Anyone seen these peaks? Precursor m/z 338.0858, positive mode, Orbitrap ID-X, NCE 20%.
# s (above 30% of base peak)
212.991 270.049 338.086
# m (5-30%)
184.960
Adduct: [M+H]+
Formula: C15H20BrN3O
Smiles: c1cc(OCC)c(Br)cc1CNCCCn1ccnc1
